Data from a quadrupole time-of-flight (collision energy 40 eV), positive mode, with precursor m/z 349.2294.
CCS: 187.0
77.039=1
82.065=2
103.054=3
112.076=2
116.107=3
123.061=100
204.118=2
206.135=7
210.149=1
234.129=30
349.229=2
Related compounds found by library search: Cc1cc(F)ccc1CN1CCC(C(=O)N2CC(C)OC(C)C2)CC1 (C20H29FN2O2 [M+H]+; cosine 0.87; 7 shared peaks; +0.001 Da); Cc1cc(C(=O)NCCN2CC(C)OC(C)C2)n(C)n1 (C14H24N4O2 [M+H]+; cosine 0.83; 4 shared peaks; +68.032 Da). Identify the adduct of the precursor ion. [M+H]+. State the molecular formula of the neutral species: C20H29FN2O2. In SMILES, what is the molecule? Cc1ccc(F)cc1CN1CCC(C(=O)N2CC(C)OC(C)C2)CC1.
